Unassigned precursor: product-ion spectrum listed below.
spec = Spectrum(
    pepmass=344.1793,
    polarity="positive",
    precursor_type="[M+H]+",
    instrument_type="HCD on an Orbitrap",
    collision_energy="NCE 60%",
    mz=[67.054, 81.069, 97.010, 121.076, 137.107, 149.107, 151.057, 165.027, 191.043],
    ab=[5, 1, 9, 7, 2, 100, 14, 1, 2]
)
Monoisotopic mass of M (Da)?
343.1718
Which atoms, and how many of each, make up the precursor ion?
C19H26N3OS+
Assign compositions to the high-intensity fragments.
151.057 C9H11S+, 149.107 C9H13N2+, 121.076 C7H9N2+, 97.010 C5H5S+, 67.054 C5H7+
What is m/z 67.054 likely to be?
C5H7+
What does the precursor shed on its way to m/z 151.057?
C10H15N3O
Give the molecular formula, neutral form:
C19H25N3OS
Determine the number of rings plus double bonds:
9
Which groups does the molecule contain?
amide; thiophene; pyrazole
Candidate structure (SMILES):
Cn1nc(CNC(=O)C2(c3cccs3)CCCC2)c2c1CCCC2
